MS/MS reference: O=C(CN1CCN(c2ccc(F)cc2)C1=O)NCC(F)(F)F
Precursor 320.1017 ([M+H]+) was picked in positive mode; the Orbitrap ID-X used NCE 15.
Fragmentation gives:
320.101	30 C13H14F4N3O2+
221.072	56 C11H10FN2O2+
193.077	100 C10H10FN2O+
112.112	7
